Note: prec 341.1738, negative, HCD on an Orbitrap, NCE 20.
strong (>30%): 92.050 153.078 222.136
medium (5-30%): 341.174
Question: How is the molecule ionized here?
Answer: [M-H]-
Question: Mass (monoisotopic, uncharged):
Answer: 342.1804
Question: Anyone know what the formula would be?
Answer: C17H22N6O2
Question: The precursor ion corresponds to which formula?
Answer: C17H21N6O2-
Question: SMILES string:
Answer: CN(C)c1nc(N2CCOCC2)ncc1NC(=O)Nc1ccccc1
